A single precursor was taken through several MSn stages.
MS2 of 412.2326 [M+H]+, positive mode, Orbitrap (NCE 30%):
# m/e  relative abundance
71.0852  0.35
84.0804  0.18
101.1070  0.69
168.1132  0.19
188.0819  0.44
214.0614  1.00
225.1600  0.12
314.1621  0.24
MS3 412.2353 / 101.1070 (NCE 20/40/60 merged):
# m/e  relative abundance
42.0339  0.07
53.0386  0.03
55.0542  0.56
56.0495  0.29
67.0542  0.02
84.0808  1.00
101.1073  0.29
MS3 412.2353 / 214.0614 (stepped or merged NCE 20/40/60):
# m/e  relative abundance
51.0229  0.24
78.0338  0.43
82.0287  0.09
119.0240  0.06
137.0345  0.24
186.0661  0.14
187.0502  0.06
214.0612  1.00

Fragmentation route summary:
C22H30N5O3+, minus C17H17N3O3 gives C5H13N2+
C22H30N5O3+, minus C11H22N2O gives C11H8N3O2+
- Assigned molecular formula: C22H29N5O3
- Elucidated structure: CCC(CC)C(=O)N1CCC(NC(=O)Nc2ccc(Oc3cccnc3)nc2)CC1
